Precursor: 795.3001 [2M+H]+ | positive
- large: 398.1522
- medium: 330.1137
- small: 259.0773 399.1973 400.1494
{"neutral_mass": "397.1460", "formula": "C21H23N3O3S", "rdbe": "12", "smiles": "COc1cc2c(cc1OC)C(c1cccs1)N(C(=O)CCn1ccnc1)CC2", "instrument": "Bruker timsTOF Pro 2", "collision_energy": "40 eV", "ccs": "271.4"}
